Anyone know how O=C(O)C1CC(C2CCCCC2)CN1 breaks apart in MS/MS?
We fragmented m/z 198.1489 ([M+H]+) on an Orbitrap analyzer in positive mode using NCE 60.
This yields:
m/z 55.0541 (I 0.52)
m/z 56.0493 (I 0.24)
m/z 67.0540 (I 0.55)
m/z 70.0649 (I 0.32)
m/z 81.0697 (I 0.33)
m/z 83.0853 (I 0.17)
m/z 109.1011 (I 0.28)
m/z 152.1435 (I 1.00)
